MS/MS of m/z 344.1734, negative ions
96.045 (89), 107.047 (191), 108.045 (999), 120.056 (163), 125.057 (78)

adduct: [M-H]-
formula: C17H23N5O3
smiles: CCOc1nccc(C)c1C(=O)N(C)CC1OCCC1c1ncn[nH]1
name: 2-ethoxy-N,4-dimethyl-N-{[(2S,3S)-3-(1H-1,2,4-triazol-5-yl)oxolan-2-yl]methyl}pyridine-3-carboxamide
instrument: Bruker timsTOF Pro 2
collision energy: 60 eV
ccs: 187.0
